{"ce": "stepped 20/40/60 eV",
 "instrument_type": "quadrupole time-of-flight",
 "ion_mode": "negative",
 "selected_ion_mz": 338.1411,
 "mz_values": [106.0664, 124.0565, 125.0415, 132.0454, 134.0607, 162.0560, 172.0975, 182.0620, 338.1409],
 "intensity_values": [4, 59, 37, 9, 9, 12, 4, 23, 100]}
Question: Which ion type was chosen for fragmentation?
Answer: [M-H]-
Question: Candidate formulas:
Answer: C17H22FNO5 (+0.5 ppm), C20H22ClN3 (-5.5 ppm), C14H22N5O3P (+6.9 ppm), C16H23FN3O2P (-8.3 ppm); 46 CHNOPSFCl formulas within 10 ppm
Question: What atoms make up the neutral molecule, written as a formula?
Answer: C17H22FNO5
Question: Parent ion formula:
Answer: C17H21FNO5-
Question: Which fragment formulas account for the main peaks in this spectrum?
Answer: 182.0620 C9H9FNO2-; 172.0975 C8H14NO3-; 162.0560 C9H8NO2-; 134.0607 C8H8NO-; 132.0454 C8H6NO-; 125.0415 C7H6FO-; 124.0565 C7H7FN-; 106.0664 C7H8N-
Question: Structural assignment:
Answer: Cc1ccc(F)c(OCC(=O)NCC(C(=O)O)C2CCOCC2)c1
